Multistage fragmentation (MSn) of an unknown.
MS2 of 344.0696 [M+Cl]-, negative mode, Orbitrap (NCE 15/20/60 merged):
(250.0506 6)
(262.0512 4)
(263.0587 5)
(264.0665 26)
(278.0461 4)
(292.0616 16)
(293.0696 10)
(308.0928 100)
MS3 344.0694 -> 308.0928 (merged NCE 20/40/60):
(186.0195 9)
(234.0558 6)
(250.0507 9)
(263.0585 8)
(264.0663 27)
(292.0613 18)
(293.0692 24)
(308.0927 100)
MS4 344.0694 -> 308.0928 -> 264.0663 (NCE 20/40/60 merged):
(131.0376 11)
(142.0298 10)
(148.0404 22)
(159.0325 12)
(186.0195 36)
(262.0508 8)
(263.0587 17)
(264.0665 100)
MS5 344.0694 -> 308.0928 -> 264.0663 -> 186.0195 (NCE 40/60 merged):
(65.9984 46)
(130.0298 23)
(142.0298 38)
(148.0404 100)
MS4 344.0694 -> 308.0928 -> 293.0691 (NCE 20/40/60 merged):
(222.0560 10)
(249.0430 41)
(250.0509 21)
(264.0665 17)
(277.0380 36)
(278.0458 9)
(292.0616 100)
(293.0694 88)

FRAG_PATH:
C18H15ClNO4- -(ClH)-> C18H14NO4- -(C2H4O)-> C16H10NO3- -(C6H6)-> C10H4NO3-
C18H15ClNO4- -(ClH)-> C18H14NO4- -(CH3)-> C17H11NO4-
Formula: C18H15NO4
Smiles: COc1cc(OC)c2c(=O)c(C(=O)c3ccccc3)c[nH]c2c1
